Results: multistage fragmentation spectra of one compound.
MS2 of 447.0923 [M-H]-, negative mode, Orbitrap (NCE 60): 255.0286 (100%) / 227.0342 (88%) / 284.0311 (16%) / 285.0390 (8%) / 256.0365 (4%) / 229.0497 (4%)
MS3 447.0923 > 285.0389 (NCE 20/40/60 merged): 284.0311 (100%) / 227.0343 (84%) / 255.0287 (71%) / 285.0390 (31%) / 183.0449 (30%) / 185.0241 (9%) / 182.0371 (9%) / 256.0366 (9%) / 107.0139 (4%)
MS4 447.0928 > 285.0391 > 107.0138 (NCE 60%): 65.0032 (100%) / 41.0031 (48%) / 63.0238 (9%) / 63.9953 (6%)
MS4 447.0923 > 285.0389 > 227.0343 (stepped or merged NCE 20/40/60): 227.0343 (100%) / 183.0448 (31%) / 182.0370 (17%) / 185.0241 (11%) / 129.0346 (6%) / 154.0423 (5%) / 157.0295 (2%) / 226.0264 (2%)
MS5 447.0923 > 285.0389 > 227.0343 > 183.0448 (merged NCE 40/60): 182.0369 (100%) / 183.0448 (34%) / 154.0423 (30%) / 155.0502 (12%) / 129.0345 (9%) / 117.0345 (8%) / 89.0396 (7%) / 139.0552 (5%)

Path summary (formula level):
C21H19O11- -(C6H10O5)-> C15H9O6- -(C9H6O4)-> C6H3O2-
C21H19O11- -(C6H10O5)-> C15H9O6- -(C2H2O2)-> C13H7O4- -(CO2)-> C12H7O2-
Q: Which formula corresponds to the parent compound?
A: C21H20O11
Q: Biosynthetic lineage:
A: Shikimates and Phenylpropanoids; Flavonoids
Q: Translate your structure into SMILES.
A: O=c1c(OC2OC(CO)C(O)C(O)C2O)c(-c2ccc(O)cc2)oc2cc(O)cc(O)c12
Q: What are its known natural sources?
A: Camellia sinensis, Phaseolus vulgaris, Ginkgo biloba and 534 more
